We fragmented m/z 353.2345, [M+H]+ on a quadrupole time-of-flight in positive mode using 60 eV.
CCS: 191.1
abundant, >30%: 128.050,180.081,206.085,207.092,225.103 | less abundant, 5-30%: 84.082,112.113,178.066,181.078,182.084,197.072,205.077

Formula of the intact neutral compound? C21H28N4O
In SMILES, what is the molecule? CCN1CCCC(NC(=O)c2cc3ccccc3nc2N2CCCC2)C1
